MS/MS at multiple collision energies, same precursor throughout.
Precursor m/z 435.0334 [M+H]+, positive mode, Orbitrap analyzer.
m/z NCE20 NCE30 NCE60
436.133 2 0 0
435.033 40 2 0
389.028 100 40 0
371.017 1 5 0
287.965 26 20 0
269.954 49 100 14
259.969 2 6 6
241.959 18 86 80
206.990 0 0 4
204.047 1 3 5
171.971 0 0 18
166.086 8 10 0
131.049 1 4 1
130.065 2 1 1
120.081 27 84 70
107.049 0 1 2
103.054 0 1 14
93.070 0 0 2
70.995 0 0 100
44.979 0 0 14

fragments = 389.028 C19H15Cl2N2OS+, 269.954 C11H6Cl2NOS+, 241.959 C10H6Cl2NS+, 166.086 C9H12NO2+, 120.081 C8H10N+, 103.054 C8H7+
formula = C20H16Cl2N2O3S
smiles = O=C(Cc1csc(-c2c(Cl)cccc2Cl)n1)NC(Cc1ccccc1)C(=O)O
